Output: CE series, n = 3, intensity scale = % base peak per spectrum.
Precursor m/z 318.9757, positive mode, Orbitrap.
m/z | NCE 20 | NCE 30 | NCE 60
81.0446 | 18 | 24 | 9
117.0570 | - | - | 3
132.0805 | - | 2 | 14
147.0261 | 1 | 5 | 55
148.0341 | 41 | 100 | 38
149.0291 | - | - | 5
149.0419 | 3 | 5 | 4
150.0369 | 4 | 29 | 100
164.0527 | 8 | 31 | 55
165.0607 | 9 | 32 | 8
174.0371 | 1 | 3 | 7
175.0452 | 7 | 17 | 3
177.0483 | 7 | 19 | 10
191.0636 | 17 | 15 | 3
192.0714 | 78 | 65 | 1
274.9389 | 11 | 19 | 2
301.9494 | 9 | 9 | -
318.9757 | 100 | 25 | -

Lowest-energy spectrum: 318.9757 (C10H12IN2S+) on top. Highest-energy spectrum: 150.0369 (C8H8NS+) on top.
ADDUCT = [M+H]+
FORMULA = C10H11IN2S
SMILES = Cc1sc(C)c(C2C=CNC=N2)c1I
NAME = 6-(4-iodo-2,5-dimethyl-3-thienyl)-1,6-dihydropyrimidine
